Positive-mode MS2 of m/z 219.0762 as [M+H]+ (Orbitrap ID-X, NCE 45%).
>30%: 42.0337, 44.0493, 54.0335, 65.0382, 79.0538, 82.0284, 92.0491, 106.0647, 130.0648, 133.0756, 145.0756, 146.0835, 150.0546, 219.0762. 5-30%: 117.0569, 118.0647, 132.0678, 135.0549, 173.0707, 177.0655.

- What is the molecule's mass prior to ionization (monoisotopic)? 218.0691
- formula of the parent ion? C11H11N2O3+
- Write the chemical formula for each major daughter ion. 146.0835 C9H10N2+, 145.0756 C9H9N2+, 133.0756 C8H9N2+, 130.0648 C9H8N+, 106.0647 C7H8N+, 92.0491 C6H6N+, 54.0335 C3H4N+, 44.0493 C2H6N+
- What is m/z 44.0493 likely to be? C2H6N+
- Which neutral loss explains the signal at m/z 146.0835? C2HO3
- Chemical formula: C11H10N2O3
- Double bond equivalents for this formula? 8
- Functional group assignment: carboxylic acid; lactam; benzene ring
- Resolved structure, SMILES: CC1=NN(c2ccc(C(=O)O)cc2)C(=O)C1
- Name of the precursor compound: 4-(3-Methyl-5-oxo-4,5-dihydro-1H-pyrazol-1-yl)benzoic acid
